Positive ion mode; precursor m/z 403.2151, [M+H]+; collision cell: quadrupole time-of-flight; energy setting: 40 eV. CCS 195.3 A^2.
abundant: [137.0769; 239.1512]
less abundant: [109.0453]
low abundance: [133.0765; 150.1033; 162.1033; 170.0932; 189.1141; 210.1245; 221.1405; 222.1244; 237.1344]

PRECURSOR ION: C21H28FN4O3+
FORMULA: C21H27FN4O3
RDBE: 10
GROUPS: amide; methoxy; benzene ring; piperidine; pyrazole; aryl fluoride
SMILES: COCC(=O)Nc1c[nH]nc1C1CCCN(C(=O)C(C)(C)c2ccc(F)cc2)C1
